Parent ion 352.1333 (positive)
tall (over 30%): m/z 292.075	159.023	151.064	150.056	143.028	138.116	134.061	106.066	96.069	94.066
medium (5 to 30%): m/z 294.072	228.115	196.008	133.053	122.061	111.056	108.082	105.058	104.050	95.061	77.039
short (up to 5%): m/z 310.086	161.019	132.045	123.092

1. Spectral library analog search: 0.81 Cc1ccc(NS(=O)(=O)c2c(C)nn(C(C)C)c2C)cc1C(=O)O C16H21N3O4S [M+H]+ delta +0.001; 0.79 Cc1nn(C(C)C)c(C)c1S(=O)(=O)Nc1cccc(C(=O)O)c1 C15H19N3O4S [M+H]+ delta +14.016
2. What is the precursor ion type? [M+H]+
3. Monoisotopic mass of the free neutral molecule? 351.1253
4. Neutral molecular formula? C16H21N3O4S
5. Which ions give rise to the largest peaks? 292.075 C13H14N3O3S+, 151.064 C8H9NO2+, 150.056 C8H8NO2+, 143.028 C5H7N2OS+, 138.116 C8H14N2+, 134.061 C8H8NO+, 96.069 C5H8N2+, 94.066 C6H8N+
6. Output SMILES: Cc1nn(C(C)C)c(C)c1S(=O)(=O)Nc1cccc(C(=O)O)c1C
7. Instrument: Bruker timsTOF Pro 2
8. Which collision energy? 40 eV
9. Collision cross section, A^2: 175.8
